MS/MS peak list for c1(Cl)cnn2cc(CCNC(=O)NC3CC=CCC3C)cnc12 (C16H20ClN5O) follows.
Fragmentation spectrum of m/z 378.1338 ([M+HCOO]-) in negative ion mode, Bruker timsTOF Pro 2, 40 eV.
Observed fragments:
132.0572(0.23)
137.0806(0.08)
153.1025(0.99)
178.0186(1.00)
195.0386(0.19)
195.0452(0.31)
